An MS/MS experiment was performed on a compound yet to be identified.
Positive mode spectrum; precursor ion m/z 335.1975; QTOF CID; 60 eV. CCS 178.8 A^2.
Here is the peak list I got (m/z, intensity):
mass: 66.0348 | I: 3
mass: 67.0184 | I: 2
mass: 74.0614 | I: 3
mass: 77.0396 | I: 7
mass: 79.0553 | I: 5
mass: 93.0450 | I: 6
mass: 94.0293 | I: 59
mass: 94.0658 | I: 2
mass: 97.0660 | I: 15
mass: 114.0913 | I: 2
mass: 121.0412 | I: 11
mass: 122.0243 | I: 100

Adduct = [M+H]+
Formula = C18H26N2O4
Name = 4-[2-(2-methylpropoxy)pyridine-3-carbonyl]-1,8-dioxa-4-azaspiro[5.5]undecane
Smiles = CC(C)COc1ncccc1C(=O)N1CCOC2(CCCOC2)C1
